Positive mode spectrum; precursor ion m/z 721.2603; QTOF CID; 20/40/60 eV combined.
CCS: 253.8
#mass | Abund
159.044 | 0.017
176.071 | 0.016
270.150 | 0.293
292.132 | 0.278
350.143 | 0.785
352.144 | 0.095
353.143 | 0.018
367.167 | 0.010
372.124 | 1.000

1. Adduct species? [2M+Na]+
2. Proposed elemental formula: C18H23NO4S
3. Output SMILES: Cc1cccc2oc(C(=O)NCC3(S(C)(=O)=O)CCCCC3)cc12
4. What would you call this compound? N-[(1-methanesulfonylcyclohexyl)methyl]-4-methyl-1-benzofuran-2-carboxamide
